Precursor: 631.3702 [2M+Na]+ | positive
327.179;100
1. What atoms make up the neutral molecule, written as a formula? C16H24N4O2
2. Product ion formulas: 327.179 C16H24N4NaO2+
3. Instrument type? Bruker timsTOF Pro 2
4. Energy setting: 20 eV
5. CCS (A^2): 271.1
